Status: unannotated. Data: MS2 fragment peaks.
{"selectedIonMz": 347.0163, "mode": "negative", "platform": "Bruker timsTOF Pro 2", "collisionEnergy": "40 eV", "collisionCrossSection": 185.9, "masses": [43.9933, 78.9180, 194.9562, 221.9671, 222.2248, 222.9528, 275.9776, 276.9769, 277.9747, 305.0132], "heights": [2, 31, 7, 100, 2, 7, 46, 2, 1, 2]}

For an [M-H]- ion, the uncharged species has mass 347.0163 + 1.0073 = 348.0236 Da.
The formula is C14H13BrN4O2 (+4.0 ppm, RDBE 10).
Key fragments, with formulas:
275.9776 C11H7BrN3O-, loss of C3H5NO
221.9671 C8H5BrN3-, loss of C6H7NO2
78.9180 Br-, loss of C14H12N4O2; bromide
Fragment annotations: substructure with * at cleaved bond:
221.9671 *Nc1ccc2cc(Br)cnc2n1
Solution: 1-acetyl-N-(6-bromo-1,8-naphthyridin-2-yl)azetidine-3-carboxamide (C14H13BrN4O2), SMILES CC(=O)N1CC(C(=O)Nc2ccc3cc(Br)cnc3n2)C1.
